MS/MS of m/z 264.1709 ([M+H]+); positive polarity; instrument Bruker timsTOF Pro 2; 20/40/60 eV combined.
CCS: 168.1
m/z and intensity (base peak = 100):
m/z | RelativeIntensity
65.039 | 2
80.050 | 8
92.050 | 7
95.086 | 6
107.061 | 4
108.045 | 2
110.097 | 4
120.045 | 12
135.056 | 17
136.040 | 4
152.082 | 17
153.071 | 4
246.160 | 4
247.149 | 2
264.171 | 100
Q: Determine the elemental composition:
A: C14H21N3O2
Q: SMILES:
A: NCc1cc(C(=O)NC2CCCCC2CO)ccn1
